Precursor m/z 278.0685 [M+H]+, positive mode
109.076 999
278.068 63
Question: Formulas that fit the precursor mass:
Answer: C10H16Cl2F3N (+0.1 ppm), C9H10F3N5S (+1.2 ppm), C7H16FNO7S (-7.0 ppm); 36 CHNOPSFCl formulas within 10 ppm
Question: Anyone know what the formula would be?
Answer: C9H10F3N5S
Question: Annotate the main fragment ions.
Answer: 109.076 C6H9N2+
Question: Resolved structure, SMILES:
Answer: n1cc(CNc2nnc(C(F)(F)F)s2)c(C)n1C
Question: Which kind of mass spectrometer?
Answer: Bruker timsTOF Pro 2
Question: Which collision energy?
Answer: 20 eV
Question: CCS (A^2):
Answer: 159.9
